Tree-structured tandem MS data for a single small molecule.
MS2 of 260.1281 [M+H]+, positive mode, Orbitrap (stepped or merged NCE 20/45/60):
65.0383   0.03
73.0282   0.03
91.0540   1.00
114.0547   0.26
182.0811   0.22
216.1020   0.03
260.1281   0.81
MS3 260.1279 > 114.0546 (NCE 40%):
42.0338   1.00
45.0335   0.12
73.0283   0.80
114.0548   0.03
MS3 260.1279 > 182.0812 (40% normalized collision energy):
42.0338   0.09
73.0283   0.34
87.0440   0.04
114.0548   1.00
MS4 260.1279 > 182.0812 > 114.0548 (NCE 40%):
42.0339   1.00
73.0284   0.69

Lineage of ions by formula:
C15H18NO3+ -(C10H10O)-> C5H8NO2+
C15H18NO3+ -(C6H6)-> C9H12NO3+ -(C4H4O)-> C5H8NO2+
Best-fit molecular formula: C15H17NO3. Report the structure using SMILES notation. O=C1N(Cc2ccccc2)CC2(OCCO2)C12CC2.
